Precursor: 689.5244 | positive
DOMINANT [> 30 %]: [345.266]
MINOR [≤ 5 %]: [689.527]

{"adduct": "[2M+H]+", "formula": "C20H32N4O", "precursor_ion": "C40H65N8O2+", "fragments": "345.266 C20H33N4O+", "instrument": "Bruker timsTOF Pro 2", "collision_energy": "20 eV", "ccs": "278.2"}
